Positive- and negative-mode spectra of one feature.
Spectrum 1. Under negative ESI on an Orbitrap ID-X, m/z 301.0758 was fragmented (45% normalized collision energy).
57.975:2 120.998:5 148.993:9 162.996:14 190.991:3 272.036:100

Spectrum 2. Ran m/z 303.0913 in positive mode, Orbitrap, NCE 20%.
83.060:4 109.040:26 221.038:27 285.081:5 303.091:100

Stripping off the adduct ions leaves 302.0831 from 301.0758 as [M-H]-; 302.0840 from 303.0913 as [M+H]+.
{"formula": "C14H14N4O2S", "fragments": "from the [M+H]+ precursor, 285.081 C14H13N4OS+; 221.038 C10H9N2O2S+; 109.040 C5H5N2O+; 83.060 C4H7N2+", "smiles": "CCOc1ccc2nc(NC(=O)c3ccnn3C)sc2c1"}
